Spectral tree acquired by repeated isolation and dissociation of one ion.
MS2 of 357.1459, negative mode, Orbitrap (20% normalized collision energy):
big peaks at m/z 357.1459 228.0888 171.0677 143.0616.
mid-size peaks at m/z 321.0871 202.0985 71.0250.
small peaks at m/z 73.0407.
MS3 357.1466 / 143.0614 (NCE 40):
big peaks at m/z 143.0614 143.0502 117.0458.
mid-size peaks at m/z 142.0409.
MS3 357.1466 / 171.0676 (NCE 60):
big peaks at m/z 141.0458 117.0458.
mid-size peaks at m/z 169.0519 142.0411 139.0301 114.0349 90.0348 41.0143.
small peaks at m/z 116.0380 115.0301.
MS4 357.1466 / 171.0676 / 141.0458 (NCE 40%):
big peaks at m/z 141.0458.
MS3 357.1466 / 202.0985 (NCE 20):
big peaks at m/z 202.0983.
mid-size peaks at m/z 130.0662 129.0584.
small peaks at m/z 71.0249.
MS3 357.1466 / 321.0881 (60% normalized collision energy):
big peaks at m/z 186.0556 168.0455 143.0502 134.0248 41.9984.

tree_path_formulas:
C20H17N6O-, minus C11H10N2O gives C9H7N4-, minus H2N2 gives C9H5N2-
C20H17N6O-, minus C9H5N3 gives C11H12N3O-
C20H17N6O-, minus CH8O gives C19H9N6-
{"adduct": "[M-H]-", "formula": "C20H18N6O", "class": "Organoheterocyclic compounds > Indoles and derivatives > Tryptamines and derivatives", "smiles": "n1ccnc2ccc(C=NNC(=O)C(N)Cc3c[nH]c4ccccc34)cc12", "name": "Rhosin"}
